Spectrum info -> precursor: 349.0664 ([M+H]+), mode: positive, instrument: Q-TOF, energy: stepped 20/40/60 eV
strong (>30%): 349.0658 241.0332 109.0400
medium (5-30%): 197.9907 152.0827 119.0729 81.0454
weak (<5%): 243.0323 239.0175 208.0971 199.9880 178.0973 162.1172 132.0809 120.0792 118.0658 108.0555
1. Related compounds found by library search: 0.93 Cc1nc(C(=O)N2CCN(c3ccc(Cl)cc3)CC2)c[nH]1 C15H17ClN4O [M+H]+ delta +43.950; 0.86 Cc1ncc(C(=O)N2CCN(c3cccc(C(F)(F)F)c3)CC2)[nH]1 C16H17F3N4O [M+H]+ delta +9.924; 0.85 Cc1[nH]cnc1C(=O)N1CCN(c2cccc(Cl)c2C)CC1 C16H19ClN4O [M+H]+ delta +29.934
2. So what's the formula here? C15H17BrN4O
3. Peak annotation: 241.0332 C10H14BrN2+, 152.0827 C7H10N3O+, 109.0400 C5H5N2O+
4. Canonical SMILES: Cc1nc(C(=O)N2CCN(c3cccc(Br)c3)CC2)c[nH]1
